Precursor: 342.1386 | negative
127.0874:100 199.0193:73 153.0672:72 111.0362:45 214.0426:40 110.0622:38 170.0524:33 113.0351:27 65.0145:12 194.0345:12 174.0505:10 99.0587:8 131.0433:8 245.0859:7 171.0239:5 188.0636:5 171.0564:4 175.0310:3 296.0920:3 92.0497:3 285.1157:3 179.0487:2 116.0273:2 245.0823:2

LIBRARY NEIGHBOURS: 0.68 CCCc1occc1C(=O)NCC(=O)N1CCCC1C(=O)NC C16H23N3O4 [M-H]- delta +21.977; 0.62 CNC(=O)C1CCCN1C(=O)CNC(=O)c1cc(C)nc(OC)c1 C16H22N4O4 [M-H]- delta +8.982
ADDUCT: [M-H]-
CANDIDATE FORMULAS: C14H19F2N5O3 (+0.8 ppm), C14H27F2NO2S2 (+2.2 ppm), C13H24ClF2N3O3 (-4.5 ppm), C9H19F6N5O2 (+4.6 ppm); 49 CHNOPSFCl formulas within 10 ppm
FORMULA: C14H19F2N5O3
FRAGMENTS: 170.0524 C7H6F2N3-, 153.0672 C7H9N2O2-, 127.0874 C6H11N2O-, 113.0351 C4H5N2O2-, 111.0362 C5H4FN2-
SMILES: CNC(=O)C1CCCN1C(=O)CNC(=O)c1cc(C(F)F)n(C)n1
INSTRUMENT: Bruker timsTOF Pro 2
COLLISION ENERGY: 40 eV
CCS: 180.8
